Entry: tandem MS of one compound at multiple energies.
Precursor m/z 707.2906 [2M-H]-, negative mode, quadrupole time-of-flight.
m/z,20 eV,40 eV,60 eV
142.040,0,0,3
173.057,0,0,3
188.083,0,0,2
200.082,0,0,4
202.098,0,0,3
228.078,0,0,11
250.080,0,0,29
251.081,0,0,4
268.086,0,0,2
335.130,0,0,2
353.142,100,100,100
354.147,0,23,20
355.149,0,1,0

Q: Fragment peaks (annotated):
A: 353.142 C19H18FN4O2-, 228.078 C12H10N3O2-
Q: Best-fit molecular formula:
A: C19H19FN4O2
Q: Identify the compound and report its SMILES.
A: CCN(CC(=O)NCc1ccc(F)cc1)C(=O)c1ccc2[nH]cnc2c1
